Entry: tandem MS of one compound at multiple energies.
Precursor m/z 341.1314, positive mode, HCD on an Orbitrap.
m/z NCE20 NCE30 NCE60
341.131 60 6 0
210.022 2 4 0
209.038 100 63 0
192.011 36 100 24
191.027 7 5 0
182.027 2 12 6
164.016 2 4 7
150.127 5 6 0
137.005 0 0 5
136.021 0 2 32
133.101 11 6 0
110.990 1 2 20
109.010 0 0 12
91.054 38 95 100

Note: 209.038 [C9H9N2O2S+] is the top peak at low CE, replaced by 91.054 [C7H7+] once the energy is high.
{"adduct": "[M+H]+", "fragments": "209.038 C9H9N2O2S+; 192.011 C9H6NO2S+; 136.021 C7H6NS+; 133.101 C10H13+; 91.054 C7H7+", "formula": "C19H20N2O2S", "smiles": "CC(CCc1ccccc1)NC(=O)Cc1cc(-c2cccs2)on1"}
